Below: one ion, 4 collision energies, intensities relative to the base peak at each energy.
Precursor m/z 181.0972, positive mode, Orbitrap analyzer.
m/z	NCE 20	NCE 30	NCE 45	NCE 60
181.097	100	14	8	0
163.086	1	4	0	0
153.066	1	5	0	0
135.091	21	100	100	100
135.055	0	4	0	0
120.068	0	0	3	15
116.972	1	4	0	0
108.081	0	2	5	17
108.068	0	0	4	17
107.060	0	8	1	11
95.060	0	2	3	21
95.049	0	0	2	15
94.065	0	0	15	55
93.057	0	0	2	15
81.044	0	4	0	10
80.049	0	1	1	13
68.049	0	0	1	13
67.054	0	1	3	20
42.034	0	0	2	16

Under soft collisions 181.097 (C9H13N2O2+) leads; under hard collisions 135.091 (C8H11N2+) leads.
ADDUCT	[M+H]+
FRAGMENTS	135.091 C8H11N2+; 120.068 C7H8N2+; 108.081 C7H10N+; 108.068 C6H8N2+; 107.060 C6H7N2+; 95.060 C5H7N2+; 94.065 C6H8N+; 93.057 C6H7N+
FORMULA	C9H12N2O2
SMILES	Cn1cc2c(n1)CCCC2C(=O)O
